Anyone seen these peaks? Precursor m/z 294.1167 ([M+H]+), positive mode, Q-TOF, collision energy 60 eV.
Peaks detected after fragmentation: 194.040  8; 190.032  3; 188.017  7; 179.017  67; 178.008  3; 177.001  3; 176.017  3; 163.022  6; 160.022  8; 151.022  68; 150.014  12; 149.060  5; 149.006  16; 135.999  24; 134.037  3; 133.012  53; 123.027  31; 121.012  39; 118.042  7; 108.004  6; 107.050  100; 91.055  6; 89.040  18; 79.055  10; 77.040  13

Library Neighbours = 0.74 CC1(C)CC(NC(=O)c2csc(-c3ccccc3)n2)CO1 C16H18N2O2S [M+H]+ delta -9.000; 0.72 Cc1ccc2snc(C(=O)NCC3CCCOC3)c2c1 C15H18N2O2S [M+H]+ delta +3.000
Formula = C15H19NO3S
Fragments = 107.050 C7H7O+; 89.040 C7H5+; 77.040 C6H5+
Smiles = COc1ccc(-c2csc(COC(C)C)n2)cc1OC
